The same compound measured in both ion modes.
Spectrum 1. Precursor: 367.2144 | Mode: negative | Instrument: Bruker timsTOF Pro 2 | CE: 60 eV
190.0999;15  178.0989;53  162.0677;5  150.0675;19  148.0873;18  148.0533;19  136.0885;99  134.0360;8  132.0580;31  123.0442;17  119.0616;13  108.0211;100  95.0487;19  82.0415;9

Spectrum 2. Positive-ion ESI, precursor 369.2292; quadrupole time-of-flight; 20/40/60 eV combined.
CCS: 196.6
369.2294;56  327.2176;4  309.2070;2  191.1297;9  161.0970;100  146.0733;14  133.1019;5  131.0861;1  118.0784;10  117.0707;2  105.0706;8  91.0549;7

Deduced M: 368.2217 from 367.2144 as [M-H]-, 368.2219 from 369.2292 as [M+H]+.
1. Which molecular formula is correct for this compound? C21H28N4O2
2. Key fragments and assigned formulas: from the [M-H]- precursor, 178.0989 C9H12N3O-; 148.0533 C7H6N3O-; 136.0885 C7H10N3-; 132.0580 C7H6N3-; 108.0211 C4H2N3O-
3. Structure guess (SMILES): CC(=O)Nc1c[nH]nc1C1CCCN(C(=O)c2ccc(C(C)(C)C)cc2)C1
4. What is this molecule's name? N-{3-[1-(4-tert-butylbenzoyl)piperidin-3-yl]-1H-pyrazol-4-yl}acetamide
